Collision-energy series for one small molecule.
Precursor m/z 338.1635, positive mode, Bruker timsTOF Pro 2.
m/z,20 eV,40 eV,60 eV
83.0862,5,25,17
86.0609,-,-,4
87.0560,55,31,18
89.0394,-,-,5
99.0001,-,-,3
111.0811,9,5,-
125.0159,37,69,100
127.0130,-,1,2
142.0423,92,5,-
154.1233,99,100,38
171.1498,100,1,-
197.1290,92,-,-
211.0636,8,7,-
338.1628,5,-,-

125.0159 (C7H6Cl+) becomes the base peak at high energy, while 171.1498 (C9H19N2O+) holds that role at low energy.
Adduct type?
[M+H]+
Suggest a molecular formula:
C17H24ClN3O2
Deduced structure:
O=C(CC1CCCC1)NCCNC(=O)NCc1ccccc1Cl
